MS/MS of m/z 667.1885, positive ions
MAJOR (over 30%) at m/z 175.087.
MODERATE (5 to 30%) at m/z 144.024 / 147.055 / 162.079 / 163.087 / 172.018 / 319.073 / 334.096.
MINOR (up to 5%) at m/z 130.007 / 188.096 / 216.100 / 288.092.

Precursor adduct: [2M+H]+
MolecularFormula: C14H15N5O3S
What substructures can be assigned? benzene ring
Proposed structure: CCOc1ccc(-c2noc(Cn3cnnc3S(C)=O)n2)cc1
Instrument: Bruker timsTOF Pro 2
CE: 60 eV
CCS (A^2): 248.5
